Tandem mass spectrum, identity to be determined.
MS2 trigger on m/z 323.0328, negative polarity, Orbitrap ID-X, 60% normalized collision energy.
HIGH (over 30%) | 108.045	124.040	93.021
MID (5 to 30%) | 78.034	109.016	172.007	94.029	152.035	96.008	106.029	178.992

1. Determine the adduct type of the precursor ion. [M-H]-
2. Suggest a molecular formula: C13H12N2O6S
3. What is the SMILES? c1cc(C(=O)O)cc(O)c1NS(=O)(=O)c1cncc(OC)c1
